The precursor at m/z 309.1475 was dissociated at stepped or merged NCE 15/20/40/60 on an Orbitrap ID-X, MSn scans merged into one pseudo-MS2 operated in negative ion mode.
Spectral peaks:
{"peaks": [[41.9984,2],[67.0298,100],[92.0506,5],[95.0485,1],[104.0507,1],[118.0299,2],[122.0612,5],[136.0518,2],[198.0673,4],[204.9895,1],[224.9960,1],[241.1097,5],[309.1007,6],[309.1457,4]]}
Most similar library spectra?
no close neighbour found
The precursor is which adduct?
[M-H]-
Neutral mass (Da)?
310.1542
Formula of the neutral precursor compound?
C16H18N6O
Determine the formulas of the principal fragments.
241.1097 C13H13N4O-; 198.0673 C11H8N3O-; 122.0612 C7H8NO-; 92.0506 C6H6N-; 67.0298 C3H3N2-
Can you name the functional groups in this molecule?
urea, benzene ring, imidazole, pyrazole
Putative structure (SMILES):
Cc1cc(NC(=O)Nc2ccc(Cn3ccnc3)cc2)nn1C
